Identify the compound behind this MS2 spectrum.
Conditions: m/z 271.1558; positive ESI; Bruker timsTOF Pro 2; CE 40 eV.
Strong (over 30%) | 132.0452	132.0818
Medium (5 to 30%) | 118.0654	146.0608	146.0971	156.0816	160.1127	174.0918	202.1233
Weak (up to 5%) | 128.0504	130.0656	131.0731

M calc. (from [M+H]+): 271.1558 - 1.0073 = 270.1485 Da
The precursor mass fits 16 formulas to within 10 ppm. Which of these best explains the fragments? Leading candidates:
C7H20ClFN8 +0.6 ppm, 79%
C15H18N4O +1.7 ppm, 100%
C12H19FN4O2 -2.5 ppm, 39%
C8H15FN10 +7.4 ppm, 51%
C15H18N4O explains the most fragment signal, so it is taken as the formula (+1.7 ppm, 9 rings plus double bonds).
Explaining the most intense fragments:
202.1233 C13H16NO+, loss of C2H3N3
174.0918 C11H12NO+, loss of C4H7N3
146.0608 C9H8NO+, loss of C6H11N3
132.0818 C9H10N+, loss of C6H9N3O
132.0452 C8H6NO+, loss of C7H13N3
Everything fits CC1Cc2ccccc2N(C(=O)CCn2cncn2)C1, a C15H18N4O molecule.
